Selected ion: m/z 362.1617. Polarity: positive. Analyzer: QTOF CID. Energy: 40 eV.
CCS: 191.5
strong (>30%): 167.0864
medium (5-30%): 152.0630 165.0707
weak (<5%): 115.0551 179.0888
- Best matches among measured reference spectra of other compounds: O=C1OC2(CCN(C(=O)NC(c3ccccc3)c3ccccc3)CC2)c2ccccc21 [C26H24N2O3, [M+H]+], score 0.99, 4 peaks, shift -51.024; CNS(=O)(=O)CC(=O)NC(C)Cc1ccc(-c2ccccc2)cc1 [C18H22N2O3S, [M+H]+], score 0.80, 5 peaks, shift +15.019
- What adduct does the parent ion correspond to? [M+H]+
- Candidate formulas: C20H19N5O2 (+1.5 ppm), C20H27NOS2 (+2.8 ppm), C11H27N3O8S (+7.0 ppm), C20H24FNO2S (+9.0 ppm), C13H26ClF2N3O4 (-9.9 ppm); 66 CHNOPSFCl formulas within 10 ppm
- Formula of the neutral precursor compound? C20H19N5O2
- Fragmentation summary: 167.0864 C13H11+; 165.0707 C13H9+
- Can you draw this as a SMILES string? NC(=O)c1cn(C2CN(C(=O)C(c3ccccc3)c3ccccc3)C2)nn1
